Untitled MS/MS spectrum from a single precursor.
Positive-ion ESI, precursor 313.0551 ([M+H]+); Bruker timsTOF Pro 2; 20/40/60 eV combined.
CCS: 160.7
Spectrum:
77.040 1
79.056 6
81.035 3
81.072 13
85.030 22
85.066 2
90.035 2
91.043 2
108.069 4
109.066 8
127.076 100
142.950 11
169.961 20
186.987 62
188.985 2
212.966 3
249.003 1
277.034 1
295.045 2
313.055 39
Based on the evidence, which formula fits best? C13H17BrN2O2. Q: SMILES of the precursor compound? Cc1nc(NC(=O)CCC2CCCO2)ccc1Br.
